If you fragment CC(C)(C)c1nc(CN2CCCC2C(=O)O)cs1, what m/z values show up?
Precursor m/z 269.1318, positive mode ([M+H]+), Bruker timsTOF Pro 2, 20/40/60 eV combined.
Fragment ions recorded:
strong (>30%): 154.0695 269.1323 98.0070
medium (5-30%): 223.1272
weak (<5%): 70.9966 112.0228
Ion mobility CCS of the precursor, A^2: 159.2
